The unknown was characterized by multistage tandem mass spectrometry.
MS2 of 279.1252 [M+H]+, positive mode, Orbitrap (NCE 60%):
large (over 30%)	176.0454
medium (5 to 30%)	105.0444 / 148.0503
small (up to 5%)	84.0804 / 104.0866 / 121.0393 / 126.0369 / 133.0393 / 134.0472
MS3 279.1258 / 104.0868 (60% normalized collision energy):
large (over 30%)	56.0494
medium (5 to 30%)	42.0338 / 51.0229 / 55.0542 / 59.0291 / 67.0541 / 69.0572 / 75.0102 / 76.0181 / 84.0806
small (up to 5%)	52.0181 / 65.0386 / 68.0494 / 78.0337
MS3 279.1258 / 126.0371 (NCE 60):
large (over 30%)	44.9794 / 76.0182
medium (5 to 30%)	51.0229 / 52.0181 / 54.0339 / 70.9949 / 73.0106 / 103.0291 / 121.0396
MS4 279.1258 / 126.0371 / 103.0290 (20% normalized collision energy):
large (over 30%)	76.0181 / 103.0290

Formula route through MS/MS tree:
C13H16FN4O2+, minus C8H5N3O2 gives C5H11FN+
- Formula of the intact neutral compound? C13H15FN4O2
- In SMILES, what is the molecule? O=C1NCc2cc(NC(=O)N3CCCC(F)C3)cnc21
